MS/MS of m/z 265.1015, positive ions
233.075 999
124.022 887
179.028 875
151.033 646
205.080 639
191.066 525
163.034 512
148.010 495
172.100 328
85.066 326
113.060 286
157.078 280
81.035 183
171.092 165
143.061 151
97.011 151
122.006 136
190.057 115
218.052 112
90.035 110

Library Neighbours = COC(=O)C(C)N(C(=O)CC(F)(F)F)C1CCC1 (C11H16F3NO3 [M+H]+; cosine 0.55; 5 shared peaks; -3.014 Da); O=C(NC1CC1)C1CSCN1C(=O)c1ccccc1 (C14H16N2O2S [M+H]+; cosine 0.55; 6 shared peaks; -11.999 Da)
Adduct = [M+H]+
Formula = C13H16N2O2S
Fragments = 233.075 C12H13N2OS+; 205.080 C11H13N2S+; 179.028 C8H7N2OS+; 151.033 C7H7N2S+; 124.022 C6H6NS+
Neutral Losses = CH4O (methanol) to 233.075
Groups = amide; methoxy; nitrile; thiophene
Smiles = CCc1cc(C#N)c(NC(=O)C(OC)C2CC2)s1
Instrument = Bruker timsTOF Pro 2
Collision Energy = stepped 20/40/60 eV
